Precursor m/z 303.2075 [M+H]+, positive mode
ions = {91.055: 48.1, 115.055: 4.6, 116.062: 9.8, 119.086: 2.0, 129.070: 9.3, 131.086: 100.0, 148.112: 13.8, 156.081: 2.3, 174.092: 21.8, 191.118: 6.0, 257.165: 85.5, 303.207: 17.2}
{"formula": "C18H26N2O2", "fragments": "257.165 C16H21N2O+; 191.118 C11H15N2O+; 174.092 C11H12NO+; 148.112 C10H14N+; 131.086 C10H11+; 129.070 C10H9+; 116.062 C9H8+; 91.055 C7H7+", "smiles": "CCOC1CCCC1NC(=O)N1Cc2ccccc2CC1C", "instrument": "Bruker timsTOF Pro 2", "collision_energy": "stepped 20/40/60 eV", "ccs": "176.3"}
